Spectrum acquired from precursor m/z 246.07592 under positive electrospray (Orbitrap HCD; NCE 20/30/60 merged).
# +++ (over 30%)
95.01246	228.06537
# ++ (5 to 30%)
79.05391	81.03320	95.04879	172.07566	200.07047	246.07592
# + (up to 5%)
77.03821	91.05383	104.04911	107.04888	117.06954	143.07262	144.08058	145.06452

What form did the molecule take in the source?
[M+H]+
Formula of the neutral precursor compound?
C13H11NO4
Output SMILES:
Cc1ccc(C(=O)O)cc1NC(=O)c1ccco1
